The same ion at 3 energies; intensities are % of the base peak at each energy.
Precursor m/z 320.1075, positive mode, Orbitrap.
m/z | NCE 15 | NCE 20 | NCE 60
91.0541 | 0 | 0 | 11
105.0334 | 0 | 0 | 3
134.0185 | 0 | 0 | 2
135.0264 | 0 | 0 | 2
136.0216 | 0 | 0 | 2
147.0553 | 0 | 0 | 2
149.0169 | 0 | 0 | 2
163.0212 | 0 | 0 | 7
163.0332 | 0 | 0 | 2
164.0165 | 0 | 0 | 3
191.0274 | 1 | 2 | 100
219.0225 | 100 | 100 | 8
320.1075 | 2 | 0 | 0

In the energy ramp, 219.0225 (C10H7N2O2S+) starts as the base peak and 191.0274 (C9H7N2OS+) ends as it.
What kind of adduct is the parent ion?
[M+H]+
Give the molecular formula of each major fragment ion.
219.0225 C10H7N2O2S+; 191.0274 C9H7N2OS+
So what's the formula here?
C15H17N3O3S
Enter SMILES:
O=C(CSc1ccc(-c2ccco2)nn1)NCC1CCCO1
